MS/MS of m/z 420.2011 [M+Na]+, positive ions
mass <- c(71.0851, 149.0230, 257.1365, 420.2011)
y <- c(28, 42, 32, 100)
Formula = C21H27N5O3
Groups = amide, methoxy, urea, benzene ring, piperazine, pyrazole
Smiles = N1(C(=O)c2cc3n(n2)CCCC3)CCN(C(=O)NCc2ccc(OC)cc2)CC1
Instrument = Orbitrap ID-X
Collision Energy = stepped or merged NCE 20/45/60
